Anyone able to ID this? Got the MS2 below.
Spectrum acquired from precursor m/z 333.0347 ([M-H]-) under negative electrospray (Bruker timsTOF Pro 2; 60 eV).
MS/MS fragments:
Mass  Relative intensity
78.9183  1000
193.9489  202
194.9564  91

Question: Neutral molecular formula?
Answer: C14H15BrN4O
Question: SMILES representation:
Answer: NCC12CC(CN1C(=O)c1cc(Br)cc3[nH]cnc13)C2
